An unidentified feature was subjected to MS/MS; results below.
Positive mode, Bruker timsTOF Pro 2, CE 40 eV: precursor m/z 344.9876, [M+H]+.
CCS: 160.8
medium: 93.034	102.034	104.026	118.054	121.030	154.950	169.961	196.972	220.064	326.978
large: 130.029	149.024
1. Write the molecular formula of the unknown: C15H9BrN2O3
2. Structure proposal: O=C(O)c1ccccc1-c1nc(-c2ccccc2Br)no1
